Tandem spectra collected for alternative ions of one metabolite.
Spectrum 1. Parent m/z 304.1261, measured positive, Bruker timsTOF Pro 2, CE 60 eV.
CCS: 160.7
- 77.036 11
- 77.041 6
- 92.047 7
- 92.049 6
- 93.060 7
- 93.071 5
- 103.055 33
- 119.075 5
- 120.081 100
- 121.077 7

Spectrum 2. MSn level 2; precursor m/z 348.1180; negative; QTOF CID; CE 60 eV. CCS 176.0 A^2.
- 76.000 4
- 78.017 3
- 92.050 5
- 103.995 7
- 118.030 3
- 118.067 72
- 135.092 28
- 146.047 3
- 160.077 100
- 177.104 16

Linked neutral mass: 303.1188 from 304.1261 as [M+H]+; 303.1198 from 348.1180 as [M+HCOO]-
FORMULA	C13H16F3N3O2
FRAGMENTS	from the [M+HCOO]- precursor, 177.104 C10H13N2O-; 160.077 C10H10NO-; 135.092 C8H11N2-; 103.995 C3F2NO-; 92.050 C6H6N-
SMILES	CC(=O)Nc1cccc(C(C)NC(=O)NCC(F)(F)F)c1
